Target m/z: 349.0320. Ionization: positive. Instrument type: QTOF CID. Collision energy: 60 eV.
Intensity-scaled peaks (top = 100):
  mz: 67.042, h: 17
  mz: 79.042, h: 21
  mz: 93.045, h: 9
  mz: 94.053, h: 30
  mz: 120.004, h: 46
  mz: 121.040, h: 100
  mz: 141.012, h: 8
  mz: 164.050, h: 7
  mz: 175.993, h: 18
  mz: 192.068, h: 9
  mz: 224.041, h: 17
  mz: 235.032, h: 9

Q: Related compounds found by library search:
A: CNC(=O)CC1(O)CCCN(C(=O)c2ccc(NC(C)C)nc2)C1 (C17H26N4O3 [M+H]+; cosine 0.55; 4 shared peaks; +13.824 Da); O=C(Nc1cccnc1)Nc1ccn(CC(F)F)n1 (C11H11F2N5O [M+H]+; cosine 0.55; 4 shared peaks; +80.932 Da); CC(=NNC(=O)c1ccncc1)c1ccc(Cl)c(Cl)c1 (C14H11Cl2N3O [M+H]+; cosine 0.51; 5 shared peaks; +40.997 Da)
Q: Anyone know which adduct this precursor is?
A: [M+H]+
Q: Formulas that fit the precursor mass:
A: C12H13O10P (+0.3 ppm), C15H12N2O4S2 (+2.5 ppm), C14H8N2O9 (+5.0 ppm); 143 CHNOPSFCl formulas within 10 ppm
Q: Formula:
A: C15H12N2O4S2
Q: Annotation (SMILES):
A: COC(=O)c1sc2ccccc2c1S(=O)(=O)Nc1cccnc1
